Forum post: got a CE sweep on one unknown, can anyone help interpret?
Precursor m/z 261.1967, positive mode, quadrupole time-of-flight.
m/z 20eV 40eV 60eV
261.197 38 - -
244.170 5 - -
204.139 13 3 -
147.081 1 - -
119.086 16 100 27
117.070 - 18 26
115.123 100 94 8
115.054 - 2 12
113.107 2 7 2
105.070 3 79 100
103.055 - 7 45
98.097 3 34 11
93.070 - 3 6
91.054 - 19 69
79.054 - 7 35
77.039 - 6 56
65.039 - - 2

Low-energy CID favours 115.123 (C6H15N2+), whereas high-energy CID favours 105.070 (C8H9+).
{"adduct": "[M+H]+", "fragments": "204.139 C13H18NO+, 119.086 C9H11+, 117.070 C9H9+, 115.123 C6H15N2+, 115.054 C9H7+, 105.070 C8H9+, 103.055 C8H7+, 98.097 C6H12N+", "formula": "C16H24N2O", "smiles": "Cc1cccc(CCC(=O)N2CC(C)NC(C)C2)c1"}
